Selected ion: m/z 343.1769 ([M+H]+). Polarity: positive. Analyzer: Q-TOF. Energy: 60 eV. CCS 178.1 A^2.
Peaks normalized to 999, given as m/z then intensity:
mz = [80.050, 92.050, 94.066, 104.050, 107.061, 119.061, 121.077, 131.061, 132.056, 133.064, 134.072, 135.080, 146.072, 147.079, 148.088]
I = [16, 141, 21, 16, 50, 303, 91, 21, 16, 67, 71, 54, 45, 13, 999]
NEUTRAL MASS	342.1692
FRAGMENTS	148.088 C8H10N3+; 134.072 C7H8N3+; 121.077 C7H9N2+; 119.061 C7H7N2+; 92.050 C6H6N+
FORMULA	C18H22N4O3
RDBE	10
SMILES	COc1ccccc1OCCNC(=O)CN1CCc2cncnc2C1
NAME	N-[2-(2-methoxyphenoxy)ethyl]-2-{5H,6H,7H,8H-pyrido[3,4-d]pyrimidin-7-yl}acetamide
